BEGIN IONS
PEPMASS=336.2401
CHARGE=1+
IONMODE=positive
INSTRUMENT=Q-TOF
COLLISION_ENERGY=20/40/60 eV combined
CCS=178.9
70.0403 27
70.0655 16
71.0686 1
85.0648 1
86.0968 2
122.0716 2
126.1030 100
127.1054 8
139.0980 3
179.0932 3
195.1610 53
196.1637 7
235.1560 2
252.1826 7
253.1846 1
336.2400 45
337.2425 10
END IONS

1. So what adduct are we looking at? [M+H]+
2. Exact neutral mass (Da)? 335.2321
3. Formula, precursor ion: C17H30N5O2+
4. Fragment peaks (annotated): 195.1610 C10H19N4+; 126.1030 C6H12N3+; 70.0403 C2H4N3+
5. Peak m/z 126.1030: C6H12N3+
6. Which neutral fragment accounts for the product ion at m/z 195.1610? C7H11NO2
7. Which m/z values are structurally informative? 70.0655 = pyrrolinium (proline/pyrrolidine immonium)
8. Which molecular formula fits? C17H29N5O2
9. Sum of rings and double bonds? 6
10. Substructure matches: amide, pyrrolidine
11. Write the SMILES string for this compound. CCC(C)C(=O)NCC(=O)N1CCCC1c1nncn1CC(C)C
